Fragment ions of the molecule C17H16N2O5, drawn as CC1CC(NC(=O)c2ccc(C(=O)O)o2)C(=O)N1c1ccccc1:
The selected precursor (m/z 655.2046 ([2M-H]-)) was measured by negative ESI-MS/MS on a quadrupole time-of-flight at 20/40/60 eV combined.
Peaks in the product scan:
[327.099,100]
[283.109,98]
[215.083,19]
[241.098,8]
[255.114,5]
[239.119,4]
[110.024,3]
[159.092,3]
[122.061,2]
CCS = 258.7
